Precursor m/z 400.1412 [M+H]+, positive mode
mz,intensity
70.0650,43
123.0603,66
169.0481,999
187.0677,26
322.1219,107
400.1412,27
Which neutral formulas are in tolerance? C17H20F3N5OS (-0.4 ppm), C10H20F2N9O4P (-1.2 ppm), C20H19F2N5S (+2.5 ppm); 67 CHNOPSFCl formulas within 5 ppm. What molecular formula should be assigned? C17H20F3N5OS. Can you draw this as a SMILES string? CSCc1cc(F)ccc1CNC(=O)c1nnn(C2CCNC2)c1C(F)F. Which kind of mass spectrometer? Orbitrap ID-X. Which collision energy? NCE 20%.
